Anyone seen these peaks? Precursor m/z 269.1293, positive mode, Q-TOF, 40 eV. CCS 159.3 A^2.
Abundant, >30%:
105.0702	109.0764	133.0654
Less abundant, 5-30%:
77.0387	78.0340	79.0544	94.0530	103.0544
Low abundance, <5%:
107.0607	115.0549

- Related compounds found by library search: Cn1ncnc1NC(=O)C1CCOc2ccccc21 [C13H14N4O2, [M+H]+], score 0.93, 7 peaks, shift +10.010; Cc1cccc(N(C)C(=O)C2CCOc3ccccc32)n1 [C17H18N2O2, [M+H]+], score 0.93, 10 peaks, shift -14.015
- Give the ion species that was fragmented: [M+H]+
- Proposed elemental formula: C16H16N2O2
- What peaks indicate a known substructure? 77.0387 = phenyl
- Functional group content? amide; benzene ring; pyridine
- Known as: N-methyl-N-(pyridin-2-yl)-3,4-dihydro-2H-1-benzopyran-4-carboxamide
- Resolved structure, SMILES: c1ccc(N(C)C(=O)C2CCOc3ccccc32)nc1
